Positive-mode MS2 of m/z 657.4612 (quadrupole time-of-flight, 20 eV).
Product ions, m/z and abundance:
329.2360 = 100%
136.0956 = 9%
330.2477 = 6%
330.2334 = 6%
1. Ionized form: [2M+H]+
2. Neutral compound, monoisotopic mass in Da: 328.2263
3. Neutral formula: C19H28N4O
4. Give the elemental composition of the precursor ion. C38H57N8O2+
